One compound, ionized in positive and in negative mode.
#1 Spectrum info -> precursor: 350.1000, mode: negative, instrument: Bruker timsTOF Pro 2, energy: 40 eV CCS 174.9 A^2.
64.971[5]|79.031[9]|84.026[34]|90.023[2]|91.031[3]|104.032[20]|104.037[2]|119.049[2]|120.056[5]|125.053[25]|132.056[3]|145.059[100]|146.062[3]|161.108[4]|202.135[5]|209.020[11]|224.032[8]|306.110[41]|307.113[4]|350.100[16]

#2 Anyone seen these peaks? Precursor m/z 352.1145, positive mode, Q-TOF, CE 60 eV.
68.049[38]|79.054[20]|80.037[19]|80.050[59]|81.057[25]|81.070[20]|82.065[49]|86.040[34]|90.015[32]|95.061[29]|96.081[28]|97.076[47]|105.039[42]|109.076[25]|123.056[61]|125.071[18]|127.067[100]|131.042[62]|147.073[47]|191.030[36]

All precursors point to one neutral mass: 351.1073 from 350.1000 as [M-H]-; 351.1072 from 352.1145 as [M+H]+.
Formula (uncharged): C13H19F2N3O4S. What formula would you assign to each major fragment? from the [M+H]+ precursor, 147.073 C6H9F2N2+; 131.042 C5H5F2N2+; 127.067 C6H8FN2+; 82.065 C5H8N+; 80.050 C5H6N+. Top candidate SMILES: Cc1nn(C)c(S(=O)(=O)N2CCCC(CC(=O)O)C2)c1C(F)F.
